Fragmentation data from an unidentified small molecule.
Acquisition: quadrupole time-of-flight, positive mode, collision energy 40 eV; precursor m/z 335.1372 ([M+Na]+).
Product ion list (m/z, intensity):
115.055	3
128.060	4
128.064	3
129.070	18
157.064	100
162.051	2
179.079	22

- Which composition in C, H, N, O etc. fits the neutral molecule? C18H20N2O3
- Resolved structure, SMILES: O=C(CN1CCCCC1=O)NC(c1ccccc1)c1ccco1
